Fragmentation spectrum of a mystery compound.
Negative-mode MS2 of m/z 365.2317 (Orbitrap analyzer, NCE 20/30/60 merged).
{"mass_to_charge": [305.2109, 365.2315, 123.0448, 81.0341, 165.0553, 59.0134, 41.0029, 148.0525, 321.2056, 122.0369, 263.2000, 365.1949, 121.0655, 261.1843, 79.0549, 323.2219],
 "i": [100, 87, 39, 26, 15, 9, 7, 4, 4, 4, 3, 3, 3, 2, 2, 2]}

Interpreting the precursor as [M-H]- gives M = 365.2317 + 1.0073, i.e. 366.2390 Da.
13 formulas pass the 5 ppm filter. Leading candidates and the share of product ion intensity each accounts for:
C17H30N6O3 +2.8 ppm, 100%
C19H36F2O2S -3.9 ppm, 75%
C21H34O5 -4.5 ppm, 100%
Fragment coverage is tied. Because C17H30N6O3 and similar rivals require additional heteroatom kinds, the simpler C21H34O5 is chosen (-4.5 ppm; RDBE 5).
Fragment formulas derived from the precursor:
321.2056 C19H29O4-, loss of C2H4O
305.2109 C19H29O3-, loss of acetic acid (C2H4O2)
165.0553 C9H9O3-, loss of C12H24O2
148.0525 C9H8O2-, loss of C12H25O3
123.0448 C7H7O2-, loss of C14H26O3
122.0369 C7H6O2-, loss of C14H27O3
81.0341 C5H5O-, loss of C16H28O4
59.0134 C2H3O2-, loss of C19H30O3; acetate or sugar cross-ring ion
41.0029 C2HO-, loss of C19H32O4
Portions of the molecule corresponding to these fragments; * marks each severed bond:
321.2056 *CCCCCCCCCC(Cc1cc(O)cc(O)c1)OC(C)=O
305.2109 *C(CCCCCCCCCC(C)O)Cc1cc(O)cc(O)c1
165.0553 *CC(Cc1cc(O)cc(O)c1)O*
148.0525 *CC(*)Cc1cc(O)cc(O)c1
Structure: c1(O)cc(O)cc(CC(CCCCCCCCCC(C)O)OC(C)=O)c1 (C21H34O5).
What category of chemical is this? Fatty alcohols
